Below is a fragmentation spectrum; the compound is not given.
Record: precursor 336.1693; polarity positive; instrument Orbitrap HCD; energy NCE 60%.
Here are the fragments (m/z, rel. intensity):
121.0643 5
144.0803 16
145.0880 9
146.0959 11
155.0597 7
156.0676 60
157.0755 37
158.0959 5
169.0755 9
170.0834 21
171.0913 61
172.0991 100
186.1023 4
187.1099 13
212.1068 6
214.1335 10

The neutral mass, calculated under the [M+H]+ assumption, is 336.1693 - 1.0073 = 335.1620 Da.
Of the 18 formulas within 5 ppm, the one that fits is C20H21N3O2 (-4.0 ppm, RDBE 12).
Diagnostic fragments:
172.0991 C11H12N2+, loss of C9H10NO2
171.0913 C11H11N2+, loss of C9H11NO2
170.0834 C11H10N2+, loss of C9H12NO2
157.0755 C10H9N2+, loss of C10H13NO2
156.0676 C10H8N2+, loss of C10H14NO2
The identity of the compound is Cc1c(C=NNC(=O)C(C)Oc2ccccc2)c2ccccc2n1C, formula C20H21N3O2.
